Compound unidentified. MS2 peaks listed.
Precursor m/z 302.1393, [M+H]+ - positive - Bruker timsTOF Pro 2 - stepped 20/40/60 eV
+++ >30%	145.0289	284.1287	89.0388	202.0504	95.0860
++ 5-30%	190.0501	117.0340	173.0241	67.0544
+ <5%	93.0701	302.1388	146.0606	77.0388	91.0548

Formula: C17H19NO4
Smiles: c1(=O)oc(C(=O)NCC2CCCC(O)C2)cc2ccccc12
